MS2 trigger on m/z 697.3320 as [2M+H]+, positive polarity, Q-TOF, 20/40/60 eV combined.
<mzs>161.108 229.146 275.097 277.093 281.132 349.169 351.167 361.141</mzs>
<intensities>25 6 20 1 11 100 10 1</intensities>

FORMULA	C17H24N4O2S
SMILES	CC(C)(C)S(=O)(=O)c1ccc(N2CCC(n3ccnc3)CC2)cn1
